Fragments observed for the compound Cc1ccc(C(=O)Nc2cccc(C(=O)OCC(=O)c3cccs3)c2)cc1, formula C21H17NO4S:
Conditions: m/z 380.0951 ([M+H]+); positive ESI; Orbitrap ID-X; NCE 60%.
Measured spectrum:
Big peaks, >30%: 119.049 | Mid-size peaks, 5-30%: 238.086 / 210.091 | Small peaks, <5%: 184.075
